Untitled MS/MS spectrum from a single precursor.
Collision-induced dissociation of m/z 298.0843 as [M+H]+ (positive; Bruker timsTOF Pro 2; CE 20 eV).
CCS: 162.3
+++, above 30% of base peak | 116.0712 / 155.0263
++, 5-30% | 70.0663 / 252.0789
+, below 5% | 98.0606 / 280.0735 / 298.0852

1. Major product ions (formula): 252.0789 C13H15ClNO2+; 155.0263 C8H8ClO+; 116.0712 C5H10NO2+; 70.0663 C4H8N+
2. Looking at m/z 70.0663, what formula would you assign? C4H8N+
3. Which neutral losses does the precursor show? CH2O2 (formic acid (or H2O + CO)) to 252.0789
4. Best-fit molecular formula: C14H16ClNO4
5. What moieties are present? carboxylic acid, amide, methoxy, benzene ring, aryl chloride
6. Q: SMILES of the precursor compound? COc1ccc(CC(=O)NC2(C(=O)O)CCC2)c(Cl)c1
